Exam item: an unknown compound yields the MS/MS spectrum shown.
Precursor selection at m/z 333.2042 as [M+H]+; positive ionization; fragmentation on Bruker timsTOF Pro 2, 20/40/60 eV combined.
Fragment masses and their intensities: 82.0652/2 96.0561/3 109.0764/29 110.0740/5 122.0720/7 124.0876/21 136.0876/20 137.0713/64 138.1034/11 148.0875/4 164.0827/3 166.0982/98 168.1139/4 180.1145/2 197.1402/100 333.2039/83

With [M+H]+ as the ion type, we get M = 333.2042 - 1.0073 = 332.1969.
Mass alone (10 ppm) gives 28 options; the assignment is C16H24N6O2, error +2.6 ppm, RDBE 8.
So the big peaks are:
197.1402 C9H17N4O+, loss of C7H8N2O
166.0982 C8H12N3O+, loss of C8H13N3O
137.0713 C7H9N2O+, loss of C9H16N4O
124.0876 C6H10N3+, loss of C10H15N3O2
109.0764 C6H9N2+, loss of C10H16N4O2
Substructure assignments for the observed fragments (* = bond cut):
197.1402 *N(C)CC1OCCC1c1nc(C)n[nH]1
137.0713 *C(=O)Cc1cc(C)nn1C
124.0876 *CCC(*)c1nc(C)n[nH]1
109.0764 *Cc1cc(C)nn1C
Identified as Cc1cc(CC(=O)N(C)CC2OCCC2c2nc(C)n[nH]2)n(C)n1 (molecular formula C16H24N6O2).
